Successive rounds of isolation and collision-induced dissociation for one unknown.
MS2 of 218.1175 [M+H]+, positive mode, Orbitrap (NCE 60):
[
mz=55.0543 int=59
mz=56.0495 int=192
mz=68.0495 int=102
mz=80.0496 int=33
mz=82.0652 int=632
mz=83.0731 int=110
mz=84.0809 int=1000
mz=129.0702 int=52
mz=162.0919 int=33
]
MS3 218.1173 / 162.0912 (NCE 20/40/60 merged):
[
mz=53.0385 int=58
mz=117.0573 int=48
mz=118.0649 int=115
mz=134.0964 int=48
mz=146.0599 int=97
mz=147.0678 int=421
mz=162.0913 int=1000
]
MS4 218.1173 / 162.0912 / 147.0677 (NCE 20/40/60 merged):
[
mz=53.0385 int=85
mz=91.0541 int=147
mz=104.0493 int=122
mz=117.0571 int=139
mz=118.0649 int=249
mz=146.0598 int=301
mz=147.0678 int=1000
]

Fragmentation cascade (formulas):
C13H16NO2+, minus C3H4O gives C10H12NO+, minus CH3 gives C9H9NO+
1. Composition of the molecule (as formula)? C13H15NO2
2. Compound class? Organoheterocyclic compounds > Indolizidines
3. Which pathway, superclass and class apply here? Alkaloids; Lysine alkaloids; Quinolizidine alkaloids
4. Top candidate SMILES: O=C1C=C2C=CC3CC2(O1)C1CCCCN31
